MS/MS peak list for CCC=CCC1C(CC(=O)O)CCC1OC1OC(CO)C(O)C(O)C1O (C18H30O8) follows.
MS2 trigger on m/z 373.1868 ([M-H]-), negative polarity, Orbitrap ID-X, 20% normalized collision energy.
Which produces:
<ions>
<pt mz="59.014" ab="40" ann="C2H3O2-"/>
<pt mz="71.013" ab="32" ann="C3H3O2-"/>
<pt mz="89.024" ab="54" ann="C3H5O3-"/>
<pt mz="101.024" ab="31" ann="C4H5O3-"/>
<pt mz="113.024" ab="20" ann="C5H5O3-"/>
<pt mz="119.035" ab="33" ann="C4H7O4-"/>
<pt mz="193.123" ab="50" ann="C12H17O2-"/>
<pt mz="373.185" ab="100" ann="C18H29O8-"/>
</ions>
